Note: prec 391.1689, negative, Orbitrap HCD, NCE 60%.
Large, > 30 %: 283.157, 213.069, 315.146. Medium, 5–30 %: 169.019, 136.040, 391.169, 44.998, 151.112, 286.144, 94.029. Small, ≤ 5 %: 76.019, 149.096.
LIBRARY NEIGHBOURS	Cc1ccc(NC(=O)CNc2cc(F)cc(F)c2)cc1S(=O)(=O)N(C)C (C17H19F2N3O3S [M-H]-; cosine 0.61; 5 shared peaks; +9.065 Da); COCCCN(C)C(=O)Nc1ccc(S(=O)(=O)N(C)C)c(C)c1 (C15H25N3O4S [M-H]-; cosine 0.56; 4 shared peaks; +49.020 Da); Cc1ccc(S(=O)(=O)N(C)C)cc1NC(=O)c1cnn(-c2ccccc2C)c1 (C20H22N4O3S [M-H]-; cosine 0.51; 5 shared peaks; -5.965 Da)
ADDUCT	[M-H]-
NEUTRAL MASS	392.1770
CANDIDATE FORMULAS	C19H30ClFO5 (-1.0 ppm), C20H28N2O4S (-2.0 ppm), C20H34ClFS2 (-3.2 ppm), C11H27F2N6O5P (+3.4 ppm); 55 CHNOPSFCl formulas within 5 ppm
FORMULA	C20H28N2O4S
FRAGMENTS	283.157 C18H21NO2-, 213.069 C9H13N2O2S-, 169.019 C7H7NO2S-, 151.112 C10H15O-, 149.096 C10H13O-
SMILES	Cc1ccc(S(=O)(=O)N(C)C)cc1NC(=O)C12CCC(C)(C(=O)C1)C2(C)C
